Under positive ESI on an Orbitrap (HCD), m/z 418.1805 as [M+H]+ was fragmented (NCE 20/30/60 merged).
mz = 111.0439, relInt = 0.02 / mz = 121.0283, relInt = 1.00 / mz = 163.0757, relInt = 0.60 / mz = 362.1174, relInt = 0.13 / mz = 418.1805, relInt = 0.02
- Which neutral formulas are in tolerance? C19H32NO5PS (-1.6 ppm), C19H21F2N7O2 (+1.8 ppm), C12H29FN7O4PS (+2.1 ppm), C21H27N3O4S (+2.4 ppm), C17H31F3NO3PS (+4.3 ppm); 66 CHNOPSFCl formulas within 5 ppm
- What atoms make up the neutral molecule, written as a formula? C21H27N3O4S
- Annotated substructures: amide, carbamate, benzene ring, thiazole
- Proposed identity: autogramin-2
- Structure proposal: CC(C)Oc1ccc(C(=O)Nc2nc3c(s2)CN(C(=O)OC(C)(C)C)CC3)cc1
